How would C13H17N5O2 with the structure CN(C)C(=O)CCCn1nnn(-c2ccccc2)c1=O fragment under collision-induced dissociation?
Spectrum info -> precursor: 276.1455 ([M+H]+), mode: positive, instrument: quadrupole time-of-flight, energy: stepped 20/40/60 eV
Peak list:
72.046:21 112.040:9 114.092:100 157.098:2 160.077:7 203.082:25 231.089:19 276.146:19
Ion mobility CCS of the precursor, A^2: 163.6
